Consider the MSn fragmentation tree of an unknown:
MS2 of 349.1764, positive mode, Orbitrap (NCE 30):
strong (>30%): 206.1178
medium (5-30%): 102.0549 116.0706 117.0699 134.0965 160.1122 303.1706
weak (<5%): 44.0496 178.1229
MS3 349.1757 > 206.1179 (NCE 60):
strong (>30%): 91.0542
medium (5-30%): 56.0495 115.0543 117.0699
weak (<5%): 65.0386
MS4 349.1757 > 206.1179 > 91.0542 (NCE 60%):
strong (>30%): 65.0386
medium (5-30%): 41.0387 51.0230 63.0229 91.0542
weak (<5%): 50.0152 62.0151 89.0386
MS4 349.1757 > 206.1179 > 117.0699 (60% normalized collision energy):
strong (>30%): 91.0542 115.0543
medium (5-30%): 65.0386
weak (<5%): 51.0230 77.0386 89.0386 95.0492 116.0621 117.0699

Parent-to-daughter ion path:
C18H25N2O5+ -(C6H9NO3)-> C12H16NO2+ -(C5H9NO2)-> C7H7+
C18H25N2O5+ -(C6H9NO3)-> C12H16NO2+ -(C3H7NO2)-> C9H9+
1. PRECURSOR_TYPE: [M+H]+
2. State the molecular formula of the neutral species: C18H24N2O5
3. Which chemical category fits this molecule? Organic acids and derivatives > Carboxylic acids and derivatives > Amino acids, peptides, and analogues
4. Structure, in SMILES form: CC(NC(CCc1ccccc1)C(=O)O)C(=O)N1CCCC1C(=O)O
5. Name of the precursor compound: Enalaprilat
